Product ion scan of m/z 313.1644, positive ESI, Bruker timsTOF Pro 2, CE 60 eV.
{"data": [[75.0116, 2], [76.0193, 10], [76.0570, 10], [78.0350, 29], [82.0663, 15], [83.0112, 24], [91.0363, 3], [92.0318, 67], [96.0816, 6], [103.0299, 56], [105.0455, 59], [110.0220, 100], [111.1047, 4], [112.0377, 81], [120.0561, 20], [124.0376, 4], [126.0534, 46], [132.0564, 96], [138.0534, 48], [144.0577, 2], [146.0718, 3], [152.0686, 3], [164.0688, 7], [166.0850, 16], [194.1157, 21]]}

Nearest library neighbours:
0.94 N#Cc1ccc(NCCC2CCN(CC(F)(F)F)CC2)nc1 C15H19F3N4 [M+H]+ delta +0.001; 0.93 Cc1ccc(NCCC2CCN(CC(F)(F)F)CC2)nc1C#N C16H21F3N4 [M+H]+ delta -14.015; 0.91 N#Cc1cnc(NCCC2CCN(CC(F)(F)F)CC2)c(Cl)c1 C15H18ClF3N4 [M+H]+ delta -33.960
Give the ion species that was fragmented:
[M+H]+
MolecularFormula:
C15H19F3N4
Any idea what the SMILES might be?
N#Cc1cccnc1NCCC1CCN(CC(F)(F)F)CC1
